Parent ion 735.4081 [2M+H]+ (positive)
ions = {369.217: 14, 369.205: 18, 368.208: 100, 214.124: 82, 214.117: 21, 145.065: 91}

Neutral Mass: 367.2008
Formula: C20H25N5O2
Smiles: CN(Cc1cc(=O)[nH]c(N)n1)C1CCN(C(=O)c2cccc3c2CCC3)C1
Instrument: Bruker timsTOF Pro 2
Collision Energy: 60 eV
Ccs: 285.7
